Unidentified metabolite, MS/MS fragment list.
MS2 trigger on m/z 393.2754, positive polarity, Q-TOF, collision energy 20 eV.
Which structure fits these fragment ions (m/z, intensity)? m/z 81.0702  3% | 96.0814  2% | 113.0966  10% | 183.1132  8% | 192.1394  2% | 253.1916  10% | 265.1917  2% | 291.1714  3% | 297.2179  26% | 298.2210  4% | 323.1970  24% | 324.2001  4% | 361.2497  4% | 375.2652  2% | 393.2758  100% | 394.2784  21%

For [M+H]+ the neutral molecule weighs 393.2754 - 1.0073 = 392.2681.
A 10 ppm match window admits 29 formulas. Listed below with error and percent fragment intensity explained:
C22H36N2O4 +1.6 ppm, 75%
C20H38F2N2OS +2.1 ppm, 62%
C17H37ClN6O2 +3.8 ppm, 61%
C16H37N6O3P +4.2 ppm, 70%
Preferred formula C22H36N2O4 -- +1.6 ppm, RDBE 6, strongest fragment support.
Observed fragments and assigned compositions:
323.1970 C17H27N2O4+, loss of C5H10
297.2179 C16H29N2O3+, loss of C6H8O
253.1916 C14H25N2O2+, loss of C8H12O2
183.1132 C9H15N2O2+, loss of C13H22O2
113.0966 C7H13O+, loss of C15H24N2O3
So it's COC(C(=O)N1CCOC2(CCN(C(=O)C(C)C3CC3)CC2)C1)C1CCCC1, which fits C22H36N2O4.
